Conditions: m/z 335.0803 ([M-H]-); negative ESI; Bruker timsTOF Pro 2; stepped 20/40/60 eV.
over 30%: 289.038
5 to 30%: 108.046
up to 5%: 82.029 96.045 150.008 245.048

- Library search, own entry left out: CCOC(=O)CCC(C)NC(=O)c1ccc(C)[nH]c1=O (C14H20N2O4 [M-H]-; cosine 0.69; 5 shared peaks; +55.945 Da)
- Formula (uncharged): C16H17ClN2O4
- Connectivity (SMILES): CCOC(=O)C(NC(=O)c1oc(C)nc1C)c1ccc(Cl)cc1
- Library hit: ethyl 2-(4-chlorophenyl)-2-[(2,4-dimethyl-1,3-oxazol-5-yl)formamido]acetate
